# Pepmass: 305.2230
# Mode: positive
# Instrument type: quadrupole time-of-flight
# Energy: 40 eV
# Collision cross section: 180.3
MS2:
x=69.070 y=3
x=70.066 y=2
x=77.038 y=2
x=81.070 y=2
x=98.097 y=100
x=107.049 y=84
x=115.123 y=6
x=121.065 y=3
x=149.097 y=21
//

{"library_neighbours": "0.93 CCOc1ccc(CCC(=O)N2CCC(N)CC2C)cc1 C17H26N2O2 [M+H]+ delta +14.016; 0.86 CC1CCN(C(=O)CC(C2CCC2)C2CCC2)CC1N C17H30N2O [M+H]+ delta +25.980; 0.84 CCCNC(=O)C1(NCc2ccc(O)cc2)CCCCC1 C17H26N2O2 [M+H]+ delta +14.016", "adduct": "[M+H]+", "neutral_mass": "304.2151", "formula": "C18H28N2O2", "diagnostic_ions": "107.049 = hydroxybenzyl", "smiles": "c1cc(OCCC)ccc1CCC(=O)N1CCC(N)CC1C"}
